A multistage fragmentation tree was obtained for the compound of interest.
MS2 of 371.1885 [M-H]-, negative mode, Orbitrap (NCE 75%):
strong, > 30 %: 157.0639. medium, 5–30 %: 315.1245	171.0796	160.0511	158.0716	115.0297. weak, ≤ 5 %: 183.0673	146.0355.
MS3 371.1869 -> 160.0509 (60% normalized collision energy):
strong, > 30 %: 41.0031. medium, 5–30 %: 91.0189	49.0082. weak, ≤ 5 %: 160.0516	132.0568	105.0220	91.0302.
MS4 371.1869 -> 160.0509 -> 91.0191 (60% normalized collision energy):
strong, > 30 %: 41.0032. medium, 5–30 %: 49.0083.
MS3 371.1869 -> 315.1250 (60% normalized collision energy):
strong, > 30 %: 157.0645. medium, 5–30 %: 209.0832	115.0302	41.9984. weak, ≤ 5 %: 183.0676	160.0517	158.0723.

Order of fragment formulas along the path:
C23H23N4O- -(C4H8)-> C19H15N4O-
Question: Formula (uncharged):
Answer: C23H24N4O
Question: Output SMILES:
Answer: n1c(-c2ccc(C(=O)N3C4CCC3CC(c3ccccc3)C4)cc2)n[nH]c1C
Question: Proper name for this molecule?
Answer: (1R,3R,5S)-8-[4-(5-methyl-4H-1,2,4-triazol-3-yl)benzoyl]-3-phenyl-8-azabicyclo[3.2.1]octane
